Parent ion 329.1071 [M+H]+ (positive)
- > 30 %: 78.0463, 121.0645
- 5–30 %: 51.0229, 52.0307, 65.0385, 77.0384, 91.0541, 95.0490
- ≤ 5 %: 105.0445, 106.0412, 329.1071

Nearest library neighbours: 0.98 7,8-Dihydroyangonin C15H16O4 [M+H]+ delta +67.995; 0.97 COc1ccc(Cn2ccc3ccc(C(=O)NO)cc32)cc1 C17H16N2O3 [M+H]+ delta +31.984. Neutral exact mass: 328.0994. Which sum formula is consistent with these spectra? C16H16N4O2S. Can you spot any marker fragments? 121.0645 = methoxybenzyl; 91.0541 = benzyl/tropylium; 77.0384 = phenyl. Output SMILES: COc1ccc(Cn2cc(CNC(=O)c3cccs3)nn2)cc1. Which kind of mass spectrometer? Orbitrap ID-X, MSn scans merged into one pseudo-MS2. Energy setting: stepped or merged NCE 15/20/40/60.
